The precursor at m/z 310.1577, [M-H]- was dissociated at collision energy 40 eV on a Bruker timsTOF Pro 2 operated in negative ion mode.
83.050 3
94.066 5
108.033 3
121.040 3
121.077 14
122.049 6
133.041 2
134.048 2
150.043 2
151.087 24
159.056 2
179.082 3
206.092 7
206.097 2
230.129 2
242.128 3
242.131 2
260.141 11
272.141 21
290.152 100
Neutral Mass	311.1645
Candidate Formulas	C15H22FN3O3 (+1.5 ppm), C15H25N3O2S (-5.7 ppm), C13H19F2N7 (-6.5 ppm); 25 CHNOPSFCl formulas within 10 ppm
Formula	C15H22FN3O3
Groups	amide, alcohol, piperidine, pyrazole
Smiles	OCC1(F)CCCN(C(=O)c2c[nH]nc2C2CCOCC2)C1
